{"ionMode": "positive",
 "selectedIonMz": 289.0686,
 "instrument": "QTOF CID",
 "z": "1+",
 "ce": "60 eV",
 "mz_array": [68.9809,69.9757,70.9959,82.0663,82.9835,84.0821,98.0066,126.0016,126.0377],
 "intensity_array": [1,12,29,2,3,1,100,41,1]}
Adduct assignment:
[M+H]+
What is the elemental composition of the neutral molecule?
C11H16N2O3S2
Putative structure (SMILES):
Cc1cc(C(=O)N2CCC(CS(C)(=O)=O)C2)ns1
Name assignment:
3-[3-(methanesulfonylmethyl)pyrrolidine-1-carbonyl]-5-methyl-1,2-thiazole
